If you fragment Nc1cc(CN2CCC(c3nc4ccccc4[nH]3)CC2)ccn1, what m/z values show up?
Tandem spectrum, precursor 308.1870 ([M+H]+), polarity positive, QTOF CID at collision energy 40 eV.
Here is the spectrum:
Intense [over 30%] | 95.0610 [C5H7N2+], 96.0814 [C6H10N+], 107.0609 [C6H7N2+], 185.1077 [C12H13N2+], 188.1187 [C11H14N3+]
Moderate [5 to 30%] | 80.0501 [C5H6N+], 119.0609 [C7H7N2+], 145.0768 [C9H9N2+]
CCS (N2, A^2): 175.0
